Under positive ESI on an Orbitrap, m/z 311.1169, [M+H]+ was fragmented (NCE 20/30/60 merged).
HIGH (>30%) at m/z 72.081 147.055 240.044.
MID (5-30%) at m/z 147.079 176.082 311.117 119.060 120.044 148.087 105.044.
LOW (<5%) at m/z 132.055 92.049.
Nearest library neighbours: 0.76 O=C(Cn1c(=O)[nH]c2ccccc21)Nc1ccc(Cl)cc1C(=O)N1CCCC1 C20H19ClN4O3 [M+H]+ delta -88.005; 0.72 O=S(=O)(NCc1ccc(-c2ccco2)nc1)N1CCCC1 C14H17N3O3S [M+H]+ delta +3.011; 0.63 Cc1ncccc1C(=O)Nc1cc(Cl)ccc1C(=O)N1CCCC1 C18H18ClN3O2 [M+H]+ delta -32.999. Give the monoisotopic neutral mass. 310.1100. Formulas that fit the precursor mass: C11H20F2N4S2 (-0.4 ppm), C13H18N4O3S (-1.1 ppm), C7H17F3N4O6 (-1.3 ppm), C13H24ClO4P (-1.5 ppm), C13H15F5N2O (-2.7 ppm); 22 CHNOPSFCl formulas within 5 ppm. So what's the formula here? C13H18N4O3S. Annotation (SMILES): O=S(=O)(NCCn1cc(-c2ccoc2)cn1)N1CCCC1.
